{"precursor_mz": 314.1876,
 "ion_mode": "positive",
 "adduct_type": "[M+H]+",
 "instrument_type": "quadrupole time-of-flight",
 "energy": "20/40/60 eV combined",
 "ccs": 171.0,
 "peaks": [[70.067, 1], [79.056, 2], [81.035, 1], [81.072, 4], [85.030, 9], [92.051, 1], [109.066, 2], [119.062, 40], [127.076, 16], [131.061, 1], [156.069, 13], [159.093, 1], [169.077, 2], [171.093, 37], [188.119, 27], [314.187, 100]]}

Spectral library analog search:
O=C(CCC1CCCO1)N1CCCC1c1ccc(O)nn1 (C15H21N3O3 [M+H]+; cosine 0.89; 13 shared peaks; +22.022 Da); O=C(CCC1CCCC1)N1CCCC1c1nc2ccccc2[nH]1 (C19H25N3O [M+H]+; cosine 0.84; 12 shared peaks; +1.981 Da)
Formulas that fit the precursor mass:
C10H28ClN7S (-3.9 ppm), C18H23N3O2 (+4.1 ppm), C13H24ClN7 (+6.9 ppm), C23H23N (-8.7 ppm); 25 CHNOPSFCl formulas within 10 ppm
Top-ranked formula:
C18H23N3O2
Identify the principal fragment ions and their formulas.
188.119 C11H14N3+; 171.093 C11H11N2+; 119.062 C7H7N2+
Elucidated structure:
O=C(CCC1CCCO1)N1CCCC1c1nc2ccccc2[nH]1
